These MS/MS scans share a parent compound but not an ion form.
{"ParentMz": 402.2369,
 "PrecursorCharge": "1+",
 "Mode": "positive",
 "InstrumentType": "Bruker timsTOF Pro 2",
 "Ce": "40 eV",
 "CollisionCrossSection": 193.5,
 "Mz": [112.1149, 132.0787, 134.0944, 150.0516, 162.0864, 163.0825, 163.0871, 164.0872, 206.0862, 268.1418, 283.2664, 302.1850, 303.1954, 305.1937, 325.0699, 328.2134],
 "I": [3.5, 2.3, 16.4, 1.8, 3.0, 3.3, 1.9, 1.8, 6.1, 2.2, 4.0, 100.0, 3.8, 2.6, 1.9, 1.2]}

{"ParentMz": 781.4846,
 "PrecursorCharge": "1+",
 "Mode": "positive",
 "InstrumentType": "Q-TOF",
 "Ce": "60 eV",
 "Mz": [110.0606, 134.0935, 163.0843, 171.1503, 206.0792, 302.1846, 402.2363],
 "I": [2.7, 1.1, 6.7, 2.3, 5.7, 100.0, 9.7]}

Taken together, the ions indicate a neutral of 379.2477 from 402.2369 as [M+Na]+, 379.2477 from 781.4846 as [2M+Na]+.
Q: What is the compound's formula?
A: C20H33N3O4
Q: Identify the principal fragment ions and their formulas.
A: from the [M+Na]+ precursor, 302.1850 C15H25N3NaO2+, 163.0825 C7H12N2NaO+, 134.0944 C7H13NNa+
Q: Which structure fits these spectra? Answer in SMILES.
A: Cc1noc(C)c1CN(C)C(=O)C1(NC(=O)OC(C)(C)C)CCC(C)CC1
